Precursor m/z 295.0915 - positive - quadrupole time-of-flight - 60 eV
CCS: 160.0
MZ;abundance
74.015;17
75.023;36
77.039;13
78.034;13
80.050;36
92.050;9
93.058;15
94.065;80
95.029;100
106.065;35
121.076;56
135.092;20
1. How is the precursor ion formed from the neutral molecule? [M+H]+
2. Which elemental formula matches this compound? C14H15FN2O2S
3. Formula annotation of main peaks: 121.076 C7H9N2+, 106.065 C7H8N+, 95.029 C6H4F+, 94.065 C6H8N+, 93.058 C6H7N+, 80.050 C5H6N+, 75.023 C6H3+, 74.015 C6H2+
4. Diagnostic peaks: 77.039 = phenyl
5. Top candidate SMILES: CC1c2cccn2CCN1S(=O)(=O)c1ccccc1F
6. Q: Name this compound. 2-(2-fluorobenzenesulfonyl)-1-methyl-1H,2H,3H,4H-pyrrolo[1,2-a]pyrazine
